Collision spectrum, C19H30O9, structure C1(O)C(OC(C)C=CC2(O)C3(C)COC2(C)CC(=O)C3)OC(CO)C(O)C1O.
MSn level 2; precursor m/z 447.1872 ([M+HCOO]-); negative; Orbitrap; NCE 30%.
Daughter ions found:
44.9978 999 CHO2-
59.0135 203 C2H3O2-
71.0135 373 C3H3O2-
89.0241 271 C3H5O3-
101.0241 355 C4H5O3-
113.0242 249 C5H5O3-
119.0347 159 C4H7O4-
139.0762 628 C8H11O2-
161.0452 543 C6H9O5-
168.0789 503 C9H12O3-
191.1072 345 C12H15O2-
209.1175 230 C12H17O3-
221.1174 355 C13H17O3-
239.1279 686 C13H19O4-
371.1699 97 C18H27O8-
401.1800 225 C19H29O9-
